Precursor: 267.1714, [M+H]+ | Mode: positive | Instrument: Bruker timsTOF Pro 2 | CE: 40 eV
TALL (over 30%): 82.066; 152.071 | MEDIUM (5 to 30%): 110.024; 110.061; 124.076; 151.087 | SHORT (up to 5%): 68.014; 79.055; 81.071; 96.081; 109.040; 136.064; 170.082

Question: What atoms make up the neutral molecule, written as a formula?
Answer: C14H22N2O3
Question: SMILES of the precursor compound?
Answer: Cc1oc(C(C)C)nc1C(=O)NC1COCC1(C)C
